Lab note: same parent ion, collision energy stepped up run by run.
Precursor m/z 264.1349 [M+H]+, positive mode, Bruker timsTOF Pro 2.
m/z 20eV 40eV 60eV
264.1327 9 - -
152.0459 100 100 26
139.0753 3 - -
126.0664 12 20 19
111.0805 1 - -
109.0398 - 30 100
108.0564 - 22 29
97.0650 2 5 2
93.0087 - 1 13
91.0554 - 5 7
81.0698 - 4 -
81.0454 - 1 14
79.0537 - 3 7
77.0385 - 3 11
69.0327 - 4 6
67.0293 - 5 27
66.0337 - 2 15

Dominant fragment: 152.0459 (C6H6N3O2+) at low energy, 109.0398 (C5H5N2O+) at high energy.
- What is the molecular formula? C13H17N3O3
- Which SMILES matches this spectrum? Cc1cc(NC(=O)C2CCOC2C2CC2)nc(=O)[nH]1
